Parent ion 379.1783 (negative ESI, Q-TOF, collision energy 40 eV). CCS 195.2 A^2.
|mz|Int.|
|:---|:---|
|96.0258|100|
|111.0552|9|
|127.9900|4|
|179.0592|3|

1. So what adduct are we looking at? [M+HCOO]-
2. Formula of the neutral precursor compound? C17H23FN4O2
3. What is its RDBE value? 8
4. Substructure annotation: amide, urea, pyridine, piperazine, aryl fluoride
5. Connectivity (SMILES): O=C(NC1CCCCC1)N1CCN(C(=O)c2ccncc2F)CC1
